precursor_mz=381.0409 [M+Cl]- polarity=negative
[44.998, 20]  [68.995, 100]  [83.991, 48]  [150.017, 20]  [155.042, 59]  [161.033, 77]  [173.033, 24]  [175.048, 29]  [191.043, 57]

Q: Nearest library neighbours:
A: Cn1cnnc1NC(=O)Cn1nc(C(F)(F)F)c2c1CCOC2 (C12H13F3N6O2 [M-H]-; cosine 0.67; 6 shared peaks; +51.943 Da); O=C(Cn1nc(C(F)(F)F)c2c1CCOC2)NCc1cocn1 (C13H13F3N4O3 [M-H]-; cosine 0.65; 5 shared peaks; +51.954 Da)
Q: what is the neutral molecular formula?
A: C13H13F3N4O2S
Q: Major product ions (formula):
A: 191.043 C7H6F3N2O-; 161.033 C6H4F3N2-; 68.995 CF3-
Q: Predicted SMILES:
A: O=C(Cn1nc(C(F)(F)F)c2c1CCOC2)NCc1nccs1
Q: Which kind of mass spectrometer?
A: Orbitrap ID-X
Q: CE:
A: NCE 60
